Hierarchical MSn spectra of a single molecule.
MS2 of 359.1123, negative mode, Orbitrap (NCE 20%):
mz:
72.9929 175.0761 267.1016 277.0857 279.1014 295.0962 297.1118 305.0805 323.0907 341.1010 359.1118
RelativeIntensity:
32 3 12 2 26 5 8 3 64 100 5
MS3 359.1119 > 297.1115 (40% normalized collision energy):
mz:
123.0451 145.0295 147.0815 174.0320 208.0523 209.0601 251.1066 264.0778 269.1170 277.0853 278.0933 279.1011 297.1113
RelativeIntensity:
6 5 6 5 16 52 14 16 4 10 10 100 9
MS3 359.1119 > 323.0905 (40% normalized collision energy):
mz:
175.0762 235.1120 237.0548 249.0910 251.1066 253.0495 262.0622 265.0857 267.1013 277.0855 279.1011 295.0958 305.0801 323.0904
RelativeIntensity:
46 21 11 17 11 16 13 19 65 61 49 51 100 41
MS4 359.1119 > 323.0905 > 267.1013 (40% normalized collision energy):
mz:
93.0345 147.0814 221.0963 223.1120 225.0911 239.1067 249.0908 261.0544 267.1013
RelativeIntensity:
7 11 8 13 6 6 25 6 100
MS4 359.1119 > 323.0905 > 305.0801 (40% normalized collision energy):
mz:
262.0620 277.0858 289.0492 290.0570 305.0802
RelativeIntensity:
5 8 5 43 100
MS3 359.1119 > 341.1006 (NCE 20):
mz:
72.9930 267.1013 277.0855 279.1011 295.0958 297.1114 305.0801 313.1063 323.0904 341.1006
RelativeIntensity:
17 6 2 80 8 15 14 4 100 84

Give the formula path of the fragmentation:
C19H19O7- -(CH2O3)-> C18H17O4-
C19H19O7- -(H4O2)-> C19H15O5- -(C2O2)-> C17H15O3-
C19H19O7- -(H4O2)-> C19H15O5- -(H2O)-> C19H13O4-
C19H19O7- -(H2O)-> C19H17O6-
Question: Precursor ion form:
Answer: [M-H]-
Question: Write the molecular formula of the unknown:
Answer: C19H20O7
Question: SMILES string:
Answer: CC1CC(=O)C2C(O)(C1)CC(O)C13OC21C(=O)c1cccc(O)c1C3O
